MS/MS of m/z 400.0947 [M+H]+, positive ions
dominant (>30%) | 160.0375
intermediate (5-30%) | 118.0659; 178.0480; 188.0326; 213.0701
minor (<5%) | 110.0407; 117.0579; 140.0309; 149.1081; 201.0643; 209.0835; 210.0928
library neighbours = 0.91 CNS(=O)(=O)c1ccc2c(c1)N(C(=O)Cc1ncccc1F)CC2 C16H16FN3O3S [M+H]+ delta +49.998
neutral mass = 399.0864
formula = C17H16F3N3O3S
fragments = 201.0643 C9H8F3N2+; 188.0326 C8H5F3NO+; 160.0375 C7H5F3N+
smiles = CNS(=O)(=O)c1ccc2c(c1)N(C(=O)Cc1cccc(C(F)(F)F)n1)CC2
instrument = Bruker timsTOF Pro 2
collision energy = 40 eV
ccs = 191.0
